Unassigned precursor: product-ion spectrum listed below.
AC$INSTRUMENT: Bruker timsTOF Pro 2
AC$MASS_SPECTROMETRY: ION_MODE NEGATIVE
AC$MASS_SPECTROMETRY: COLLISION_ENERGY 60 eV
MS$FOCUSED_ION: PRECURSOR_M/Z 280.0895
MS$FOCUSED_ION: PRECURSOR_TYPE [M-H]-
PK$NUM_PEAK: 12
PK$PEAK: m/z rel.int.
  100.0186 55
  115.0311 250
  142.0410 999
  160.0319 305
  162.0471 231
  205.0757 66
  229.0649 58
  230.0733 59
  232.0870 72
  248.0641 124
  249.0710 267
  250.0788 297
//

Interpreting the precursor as [M-H]- gives M = 280.0895 + 1.0073, i.e. 281.0968 Da.
Mass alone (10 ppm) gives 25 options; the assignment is C16H12FN3O, error +1.2 ppm, RDBE 12.
MS2 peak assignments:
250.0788 C15H9FN3-, loss of formaldehyde (CH2O)
249.0710 C15H8FN3-, loss of CH3O
248.0641 C15H7FN3-, loss of CH4O
232.0870 C15H10N3-, loss of CHFO
162.0471 C8H5FN3-, loss of C8H6O
160.0319 C8H3FN3-, loss of C8H8O
142.0410 C8H4N3-, loss of C8H7FO
Solution: N-(1,3-dihydro-2-benzofuran-5-yl)-8-fluoroquinazolin-4-amine (C16H12FN3O), SMILES Fc1cccc2c(Nc3ccc4c(c3)COC4)ncnc12.
